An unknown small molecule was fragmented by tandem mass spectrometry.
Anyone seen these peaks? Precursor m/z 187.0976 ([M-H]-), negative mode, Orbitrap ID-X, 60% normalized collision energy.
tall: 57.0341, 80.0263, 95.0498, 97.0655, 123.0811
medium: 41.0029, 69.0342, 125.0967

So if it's [M-H]-, the molecule itself is 187.0976 + 1.0073 = 188.1049 Da.
Restricting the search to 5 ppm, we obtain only C9H16O4 (deviation +0.1 ppm, RDBE 2).
Diagnostic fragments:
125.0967 C8H13O-, loss of CH2O3
123.0811 C8H11O-, loss of CH4O3
97.0655 C6H9O-, loss of C3H6O3
95.0498 C6H7O-, loss of C3H8O3
57.0341 C3H5O-, loss of C6H10O3
What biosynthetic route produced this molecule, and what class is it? Fatty acids > Fatty Acids and Conjugates
Pretty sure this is azelaic acid, C9H16O4, SMILES O=C(O)CCCCCCCC(=O)O.
